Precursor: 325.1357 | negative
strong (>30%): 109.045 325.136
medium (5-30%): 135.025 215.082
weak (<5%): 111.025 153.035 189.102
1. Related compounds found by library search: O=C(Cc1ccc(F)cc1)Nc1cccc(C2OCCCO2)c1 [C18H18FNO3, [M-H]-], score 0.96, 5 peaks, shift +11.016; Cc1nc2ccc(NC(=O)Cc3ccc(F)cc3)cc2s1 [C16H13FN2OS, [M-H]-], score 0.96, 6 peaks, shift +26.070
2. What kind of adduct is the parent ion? [M-H]-
3. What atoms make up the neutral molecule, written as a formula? C19H19FN2O2
4. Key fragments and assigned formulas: 215.082 C12H11N2O2-, 189.102 C11H13N2O-, 109.045 C7H6F-
5. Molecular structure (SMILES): C(=O)(Cc1ccc(F)cc1)Nc1ccc(C)c(N2CCCC2=O)c1
6. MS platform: Orbitrap ID-X
7. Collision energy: 30% (normalized)
